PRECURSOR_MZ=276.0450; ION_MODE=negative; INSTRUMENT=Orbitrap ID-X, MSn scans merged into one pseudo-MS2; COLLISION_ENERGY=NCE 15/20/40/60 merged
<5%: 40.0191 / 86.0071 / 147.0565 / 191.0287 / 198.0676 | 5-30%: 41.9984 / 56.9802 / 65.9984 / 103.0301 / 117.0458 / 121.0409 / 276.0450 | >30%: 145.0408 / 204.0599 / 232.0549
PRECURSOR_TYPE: [M-H]-. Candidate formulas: C12H11N3O3S (+0.6 ppm), C15H7F4N (+2.9 ppm), C7H18Cl2N3O2P (+3.3 ppm), C8H15F3NO2PS (+3.4 ppm), C9H12FN3O4S (-3.5 ppm); 22 CHNOPSFCl formulas within 5 ppm. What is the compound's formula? C12H11N3O3S. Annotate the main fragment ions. 232.0549 C11H10N3OS-, 204.0599 C10H10N3S-, 121.0409 C6H5N2O-, 117.0458 C7H5N2-, 103.0301 C6H3N2-, 41.9984 CNO-, 40.0191 C2H2N-. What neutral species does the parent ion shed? CO2 (carbon dioxide) to 232.0549. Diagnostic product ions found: 41.9984 = cyanate. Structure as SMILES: O=C(O)c1csc(CCNC(=O)c2ccccn2)n1.
